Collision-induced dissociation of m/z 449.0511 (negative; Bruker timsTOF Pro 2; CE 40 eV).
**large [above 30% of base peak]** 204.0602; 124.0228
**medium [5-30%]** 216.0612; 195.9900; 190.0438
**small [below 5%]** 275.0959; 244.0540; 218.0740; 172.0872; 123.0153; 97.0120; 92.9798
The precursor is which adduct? [M-H]-. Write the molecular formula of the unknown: C19H19ClN4O3S2. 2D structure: Cc1ccc(-c2nnc(SCC(=O)N(C)Cc3ccc(Cl)s3)n2CC(=O)O)cc1.
